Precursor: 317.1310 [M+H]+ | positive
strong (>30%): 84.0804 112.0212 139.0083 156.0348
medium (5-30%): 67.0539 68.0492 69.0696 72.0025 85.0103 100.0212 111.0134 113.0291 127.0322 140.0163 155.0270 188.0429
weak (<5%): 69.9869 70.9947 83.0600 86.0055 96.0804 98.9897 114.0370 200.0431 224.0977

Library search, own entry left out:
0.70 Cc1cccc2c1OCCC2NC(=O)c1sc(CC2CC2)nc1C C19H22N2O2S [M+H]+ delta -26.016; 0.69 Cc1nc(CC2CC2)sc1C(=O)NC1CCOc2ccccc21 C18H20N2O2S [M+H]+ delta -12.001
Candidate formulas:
C12H20F4N2OS (+1.5 ppm), C10H17FN8OS (+2.3 ppm), C17H20N2O2S (-2.6 ppm), C18H21O3P (+2.8 ppm), C9H19ClF2N6O2 (+3.5 ppm); 28 CHNOPSFCl formulas within 5 ppm
Best-fit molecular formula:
C17H20N2O2S
Exercise: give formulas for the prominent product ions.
139.0083 C6H5NOS+, 112.0212 C5H6NS+, 84.0804 C5H10N+
SMILES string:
Cc1nc(COc2ccccc2)sc1C(=O)NC1CCCC1
Instrument:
Orbitrap ID-X
CE:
NCE 60%
